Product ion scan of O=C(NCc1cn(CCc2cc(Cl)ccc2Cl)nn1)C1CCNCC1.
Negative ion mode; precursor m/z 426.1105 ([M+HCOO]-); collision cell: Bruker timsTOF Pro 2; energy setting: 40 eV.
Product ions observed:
mass/charge,rel_int
127.0891,17
173.0690,11
207.9863,13
208.1188,100
272.9509,3
345.0856,9
CCS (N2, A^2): 200.9
